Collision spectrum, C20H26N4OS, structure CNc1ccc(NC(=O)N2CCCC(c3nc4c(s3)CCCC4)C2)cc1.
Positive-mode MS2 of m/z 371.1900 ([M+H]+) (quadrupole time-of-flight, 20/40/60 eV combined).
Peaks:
major (30-100%): 249.106 [C13H17N2OS+]	371.190 [C20H27N4OS+] | moderate (5-30%): 152.054 [C8H10NS+]	166.069 [C9H12NS+]	178.069 [C10H12NS+]	194.100 [C11H16NS+]	204.085 [C12H14NS+]	206.100 [C12H16NS+]	223.127 [C12H19N2S+]	251.105 | minor (0-5%): 121.076 [C7H9N2+]	179.076 [C10H13NS+]	193.092 [C11H15NS+]
Collision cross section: 191.4
